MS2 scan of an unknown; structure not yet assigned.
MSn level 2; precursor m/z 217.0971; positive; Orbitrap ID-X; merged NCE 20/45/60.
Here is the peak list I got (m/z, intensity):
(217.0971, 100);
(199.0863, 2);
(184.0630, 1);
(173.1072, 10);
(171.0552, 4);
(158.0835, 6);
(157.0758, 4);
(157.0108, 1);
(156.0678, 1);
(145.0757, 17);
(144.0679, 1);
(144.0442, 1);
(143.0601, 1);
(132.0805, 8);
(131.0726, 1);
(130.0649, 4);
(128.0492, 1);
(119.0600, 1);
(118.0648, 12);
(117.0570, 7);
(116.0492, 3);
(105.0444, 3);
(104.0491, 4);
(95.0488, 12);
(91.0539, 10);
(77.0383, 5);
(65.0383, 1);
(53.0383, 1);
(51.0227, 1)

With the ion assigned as [M+H]+, the free molecule has mass 217.0971 - 1.0073 = 216.0898.
Formula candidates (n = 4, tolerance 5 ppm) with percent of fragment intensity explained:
C12H12N2O2 -0.3 ppm, 99%
C9H16ClF3 +2.6 ppm, 0%
C7H13ClN6 +3.7 ppm, 20%
C7H15F3N2S -4.5 ppm, 0%
The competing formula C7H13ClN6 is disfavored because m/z 145.0757, explained by C12H12N2O2 as C9H9N2+, is not a subformula ion of it.
Most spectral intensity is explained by C12H12N2O2; it sits at -0.3 ppm with RDBE 8.
With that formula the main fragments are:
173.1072 C11H13N2+, loss of carbon dioxide (CO2)
171.0552 C10H7N2O+, loss of C2H6O
158.0835 C10H10N2+, loss of C2H3O2
145.0757 C9H9N2+, loss of C3H4O2
77.0383 C6H5+, loss of C6H8N2O2; phenyl
Portions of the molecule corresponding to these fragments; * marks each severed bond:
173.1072 *c1cnn(-c2ccccc2)c1CC
171.0552 *C(=O)c1cnn(-c2ccccc2)c1*
158.0835 *Cc1c(*)cnn1-c1ccccc1
145.0757 *c1cnn(-c2ccccc2)c1*
Output: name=5-ethyl-1-phenyl-1H-pyrazole-4-carboxylic acid; formula=C12H12N2O2; smiles=CCc1c(C(=O)O)cnn1-c1ccccc1
